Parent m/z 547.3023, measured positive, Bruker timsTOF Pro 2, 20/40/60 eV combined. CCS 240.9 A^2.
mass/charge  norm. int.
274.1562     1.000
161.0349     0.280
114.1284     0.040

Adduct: [2M+H]+
Neutral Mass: 273.1477
Formula: C15H19N3O2
Fragments: 274.1562 C15H20N3O2+; 161.0349 C8H5N2O2+; 114.1284 C7H16N+
Smiles: CC1CC(C)CN(C(=O)c2cc(-c3ccco3)[nH]n2)C1
